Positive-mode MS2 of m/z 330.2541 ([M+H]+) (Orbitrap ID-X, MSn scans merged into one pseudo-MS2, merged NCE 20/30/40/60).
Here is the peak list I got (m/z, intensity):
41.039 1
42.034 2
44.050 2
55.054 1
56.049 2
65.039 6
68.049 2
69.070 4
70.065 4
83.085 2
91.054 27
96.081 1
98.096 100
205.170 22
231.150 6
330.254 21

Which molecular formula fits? C20H31N3O
SMILES: C1CCCCC1NC(=O)N(Cc1ccccc1)CC1CCNCC1
